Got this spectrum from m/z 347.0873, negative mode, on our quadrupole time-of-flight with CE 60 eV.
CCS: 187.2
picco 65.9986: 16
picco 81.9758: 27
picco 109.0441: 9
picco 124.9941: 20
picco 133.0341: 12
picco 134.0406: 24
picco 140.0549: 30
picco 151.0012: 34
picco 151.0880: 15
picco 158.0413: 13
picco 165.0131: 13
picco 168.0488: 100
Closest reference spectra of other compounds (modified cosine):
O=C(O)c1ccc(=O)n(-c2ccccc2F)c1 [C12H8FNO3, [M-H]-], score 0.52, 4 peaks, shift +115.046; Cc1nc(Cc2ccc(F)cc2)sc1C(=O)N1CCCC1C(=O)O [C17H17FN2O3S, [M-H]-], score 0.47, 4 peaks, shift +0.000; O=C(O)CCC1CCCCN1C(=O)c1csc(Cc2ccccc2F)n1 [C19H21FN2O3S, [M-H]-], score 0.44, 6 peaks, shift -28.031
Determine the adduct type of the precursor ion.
[M-H]-
Which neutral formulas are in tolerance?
C17H17FN2O3S (+0.5 ppm), C21H17O3P (+8.7 ppm), C9H18F2N4O6S (+8.8 ppm); 107 CHNOPSFCl formulas within 10 ppm
Which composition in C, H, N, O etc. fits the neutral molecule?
C17H17FN2O3S
Annotate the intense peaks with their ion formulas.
124.9941 C5H3NOS-, 81.9758 C3NS-, 65.9986 C3NO-
How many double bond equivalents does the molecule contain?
10
Output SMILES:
O=C(O)C1CCCCN1C(=O)c1cnc(Cc2ccc(F)cc2)s1
